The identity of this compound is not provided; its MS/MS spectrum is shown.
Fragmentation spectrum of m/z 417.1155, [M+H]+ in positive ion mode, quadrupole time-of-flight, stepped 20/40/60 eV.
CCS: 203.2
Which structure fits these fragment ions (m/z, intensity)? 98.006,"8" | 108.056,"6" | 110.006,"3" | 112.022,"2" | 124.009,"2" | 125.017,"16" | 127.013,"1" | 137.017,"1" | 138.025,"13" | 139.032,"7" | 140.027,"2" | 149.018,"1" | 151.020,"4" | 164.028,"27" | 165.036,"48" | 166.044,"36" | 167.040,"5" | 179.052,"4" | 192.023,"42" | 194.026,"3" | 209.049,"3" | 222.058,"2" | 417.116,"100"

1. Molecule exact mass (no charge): 416.1074
2. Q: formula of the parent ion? C20H22ClN4O2S+
3. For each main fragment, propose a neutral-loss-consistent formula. 192.023 C8H6N3OS+; 166.044 C7H8N3S+; 164.028 C7H6N3S+; 125.017 C5H5N2S+
4. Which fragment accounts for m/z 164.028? C7H6N3S+
5. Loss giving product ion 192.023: C12H16ClNO
6. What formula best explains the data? C20H21ClN4O2S
7. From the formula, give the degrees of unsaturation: 12
8. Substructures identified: amide; benzene ring; pyrazole; thiazole; aryl chloride
9. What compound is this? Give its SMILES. Cn1cc(-c2ncc(C(=O)NCC3(c4cccc(Cl)c4)CCOCC3)s2)cn1
